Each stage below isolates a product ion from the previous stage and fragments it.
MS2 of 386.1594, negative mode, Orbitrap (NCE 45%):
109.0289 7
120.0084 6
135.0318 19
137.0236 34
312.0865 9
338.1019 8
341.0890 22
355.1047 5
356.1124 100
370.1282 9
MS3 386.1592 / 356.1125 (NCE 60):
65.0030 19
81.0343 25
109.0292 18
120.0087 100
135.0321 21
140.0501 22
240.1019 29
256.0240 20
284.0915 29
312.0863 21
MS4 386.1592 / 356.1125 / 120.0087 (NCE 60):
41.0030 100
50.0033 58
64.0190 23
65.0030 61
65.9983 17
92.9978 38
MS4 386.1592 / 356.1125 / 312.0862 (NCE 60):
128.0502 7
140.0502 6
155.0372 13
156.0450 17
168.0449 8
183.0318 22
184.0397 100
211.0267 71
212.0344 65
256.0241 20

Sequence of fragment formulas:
C21H24NO6-, minus C2H6 gives C19H18NO6-, minus C2H4O gives C17H14NO5-
So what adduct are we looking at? [M-H]-. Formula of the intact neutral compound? C21H25NO6. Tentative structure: COc1cc(C(=O)Nc2ccc(C(=O)OCC(C)C)cc2)cc(OC)c1OC.
